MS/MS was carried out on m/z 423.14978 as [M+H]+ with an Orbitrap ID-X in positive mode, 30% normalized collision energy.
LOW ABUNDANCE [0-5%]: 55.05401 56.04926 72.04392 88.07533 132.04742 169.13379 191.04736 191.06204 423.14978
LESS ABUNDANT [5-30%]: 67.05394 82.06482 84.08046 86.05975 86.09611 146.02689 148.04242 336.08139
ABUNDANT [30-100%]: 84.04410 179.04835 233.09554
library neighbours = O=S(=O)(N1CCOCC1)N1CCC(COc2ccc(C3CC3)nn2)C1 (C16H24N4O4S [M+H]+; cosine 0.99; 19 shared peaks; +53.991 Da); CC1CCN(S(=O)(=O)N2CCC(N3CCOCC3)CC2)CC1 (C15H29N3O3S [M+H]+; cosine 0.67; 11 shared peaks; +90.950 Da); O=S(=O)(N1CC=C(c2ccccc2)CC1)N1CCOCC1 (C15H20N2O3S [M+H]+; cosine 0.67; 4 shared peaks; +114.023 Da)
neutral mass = 422.1424
candidate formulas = C19H23FN4O4S (+0.2 ppm), C15H26ClF3N2O6 (-1.5 ppm), C23H28Cl2O3 (+2.3 ppm), C11H28ClN6O7P (-4.9 ppm); 101 CHNOPSFCl formulas within 5 ppm
formula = C19H23FN4O4S
precursor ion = C19H24FN4O4S+
groups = sulfonamide; benzene ring; morpholine; pyrrolidine; aryl fluoride
smiles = O=S(=O)(N1CCOCC1)N1CCC(COc2ccc(-c3cccc(F)c3)nn2)C1
